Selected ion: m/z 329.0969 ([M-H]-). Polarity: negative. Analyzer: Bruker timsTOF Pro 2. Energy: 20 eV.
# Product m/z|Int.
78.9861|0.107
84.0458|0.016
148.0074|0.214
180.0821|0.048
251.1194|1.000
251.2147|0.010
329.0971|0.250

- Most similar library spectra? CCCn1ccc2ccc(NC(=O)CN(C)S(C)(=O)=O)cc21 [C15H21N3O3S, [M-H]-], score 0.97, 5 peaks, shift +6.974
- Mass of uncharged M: 330.1038
- Possible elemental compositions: C17H18N2O3S (+1.1 ppm), C14H16F6O2 (-3.9 ppm), C15H23O4PS (-3.9 ppm), C8H23N6O2PS2 (-6.0 ppm); 74 CHNOPSFCl formulas within 10 ppm
- Determine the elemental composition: C17H18N2O3S
- Note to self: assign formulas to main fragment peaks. 251.1194 C16H15N2O-; 148.0074 C4H6NO3S-; 78.9861 CH3O2S-
- Hydrogen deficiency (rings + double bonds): 10
- SMILES: CN(CC(=O)Nc1ccc2c(c1)Cc1ccccc1-2)S(C)(=O)=O
